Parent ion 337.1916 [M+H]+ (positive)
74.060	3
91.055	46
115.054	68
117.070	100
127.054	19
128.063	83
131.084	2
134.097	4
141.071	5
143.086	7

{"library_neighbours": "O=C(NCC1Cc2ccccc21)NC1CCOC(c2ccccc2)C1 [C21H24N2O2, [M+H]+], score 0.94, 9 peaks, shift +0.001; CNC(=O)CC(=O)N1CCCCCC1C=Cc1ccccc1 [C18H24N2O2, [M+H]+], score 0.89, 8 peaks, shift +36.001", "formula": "C21H24N2O2", "smiles": "O=C(NC1CCOC(c2ccccc2)C1)NC1CC1c1ccccc1", "name": "3-(2-phenylcyclopropyl)-1-(2-phenyloxan-4-yl)urea", "instrument": "Bruker timsTOF Pro 2", "collision_energy": "60 eV", "ccs": "185.7"}
